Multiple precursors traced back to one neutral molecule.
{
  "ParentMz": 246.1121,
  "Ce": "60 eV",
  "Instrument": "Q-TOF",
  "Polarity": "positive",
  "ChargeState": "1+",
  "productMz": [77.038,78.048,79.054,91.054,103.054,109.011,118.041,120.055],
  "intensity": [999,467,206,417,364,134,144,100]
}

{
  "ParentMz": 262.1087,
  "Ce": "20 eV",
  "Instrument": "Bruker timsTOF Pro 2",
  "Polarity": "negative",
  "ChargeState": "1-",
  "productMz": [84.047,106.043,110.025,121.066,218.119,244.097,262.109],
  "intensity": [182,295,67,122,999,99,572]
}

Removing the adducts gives 263.1154 from 246.1121 as [M+H-H2O]+; 263.1160 from 262.1087 as [M-H]-.
{"formula": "C14H17NO4", "fragments": "from the [M+H-H2O]+ precursor, 120.055 C8H8O+; 118.041 C8H6O+; 103.054 C8H7+; 91.054 C7H7+; 77.038 C6H5+", "smiles": "O(C)c1ccc(CCNC(=O)C2CC2C(=O)O)cc1"}
